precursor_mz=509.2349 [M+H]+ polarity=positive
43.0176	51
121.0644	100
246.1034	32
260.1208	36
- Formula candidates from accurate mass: C18H37FN2O13 (-0.7 ppm), C25H34ClF5N2O (-0.7 ppm), C27H34F2O7 (+0.7 ppm), C22H35ClF2N4O5 (+2.4 ppm), C24H42Cl2N2O3S (-3.3 ppm); 151 CHNOPSFCl formulas within 5 ppm
- What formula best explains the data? C27H34F2O7
- Major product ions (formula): 260.1208 C16H17FO2+; 121.0644 C8H9O+; 43.0176 C2H3O+
- Putative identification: difluprednate
- Connectivity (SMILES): CCCC(=O)OC1(C(=O)COC(C)=O)CCC2C3CC(F)C4=CC(=O)C=CC4(C)C3(F)C(O)CC21C
- Which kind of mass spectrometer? Orbitrap ID-X
- Energy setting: 60% (normalized)
